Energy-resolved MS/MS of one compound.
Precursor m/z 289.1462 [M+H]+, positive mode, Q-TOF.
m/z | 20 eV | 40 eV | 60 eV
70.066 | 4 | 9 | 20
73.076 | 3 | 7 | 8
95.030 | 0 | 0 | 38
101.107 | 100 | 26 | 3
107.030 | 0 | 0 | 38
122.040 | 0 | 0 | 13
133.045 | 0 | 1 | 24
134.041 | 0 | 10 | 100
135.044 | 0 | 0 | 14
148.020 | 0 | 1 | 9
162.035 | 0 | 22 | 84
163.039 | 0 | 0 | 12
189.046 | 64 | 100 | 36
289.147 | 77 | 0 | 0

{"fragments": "189.046 C10H6FN2O+, 101.107 C5H13N2+, 95.030 C6H4F+, 70.066 C4H8N+", "formula": "C15H17FN4O", "smiles": "n1[nH]cc(C(=O)N(C)C2CCNC2)c1-c1ccc(F)cc1"}
